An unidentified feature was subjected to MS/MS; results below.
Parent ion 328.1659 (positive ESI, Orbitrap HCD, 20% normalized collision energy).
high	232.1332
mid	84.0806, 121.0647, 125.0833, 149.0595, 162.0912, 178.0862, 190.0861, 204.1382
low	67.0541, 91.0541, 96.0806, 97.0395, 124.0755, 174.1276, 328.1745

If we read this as [M+H]+, the neutral should be 328.1659 - 1.0073 = 327.1586 Da.
The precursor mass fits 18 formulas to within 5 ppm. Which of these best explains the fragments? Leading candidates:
C18H21N3O3 +1.0 ppm, 100%
C15H22FN3O4 -2.5 ppm, 100%
C16H26NO4P -4.0 ppm, 98%
C12H22N7O2P +4.2 ppm, 100%
Tied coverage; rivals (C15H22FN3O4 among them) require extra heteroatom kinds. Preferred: C18H21N3O3, +1.0 ppm, RDBE 10.
The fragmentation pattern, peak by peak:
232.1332 C14H18NO2+, loss of C4H4N2O
204.1382 C13H18NO+, loss of C5H4N2O2
190.0861 C11H12NO2+, loss of C7H10N2O
178.0862 C10H12NO2+, loss of C8H10N2O
162.0912 C10H12NO+, loss of C8H10N2O2
121.0647 C8H9O+, loss of C10H13N3O2
84.0806 C5H10N+, loss of C13H12N2O3; tetrahydropyridinium (piperidine type)
Match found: C18H21N3O3 / C1CN(C(=O)COc2ccccc2C)CCC1Oc1cccnn1
